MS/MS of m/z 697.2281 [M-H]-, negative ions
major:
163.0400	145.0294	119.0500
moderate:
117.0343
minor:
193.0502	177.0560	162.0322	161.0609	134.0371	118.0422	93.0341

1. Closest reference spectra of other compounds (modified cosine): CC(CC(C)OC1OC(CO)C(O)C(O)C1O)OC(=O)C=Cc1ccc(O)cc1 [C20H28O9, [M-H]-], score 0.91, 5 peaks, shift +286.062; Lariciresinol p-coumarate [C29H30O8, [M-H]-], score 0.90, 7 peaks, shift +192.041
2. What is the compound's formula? C39H38O12
3. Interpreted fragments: 163.0400 C9H7O3-; 162.0322 C9H6O3-; 145.0294 C9H5O2-; 119.0500 C8H7O-; 117.0343 C8H5O-
4. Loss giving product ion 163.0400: C30H30O9
5. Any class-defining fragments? 163.0400 = coumarate
6. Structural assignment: COc1cc(C(O)C(COC(=O)C=Cc2ccc(O)cc2)Oc2c(OC)cc(C=CCOC(=O)C=Cc3ccc(O)cc3)cc2OC)ccc1O
7. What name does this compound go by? Dadahol A
8. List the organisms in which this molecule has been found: Artocarpus lacucha, Artocarpus dadah
9. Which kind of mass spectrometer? Orbitrap ID-X
10. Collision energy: merged NCE 20/30/60
